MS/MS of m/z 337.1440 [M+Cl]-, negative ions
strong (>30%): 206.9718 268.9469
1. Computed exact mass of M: 302.1743
2. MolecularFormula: C16H22N4O2
3. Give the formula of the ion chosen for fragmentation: C16H22ClN4O2-
4. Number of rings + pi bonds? 8
5. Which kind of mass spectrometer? Orbitrap ID-X
6. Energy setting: 15% (normalized)
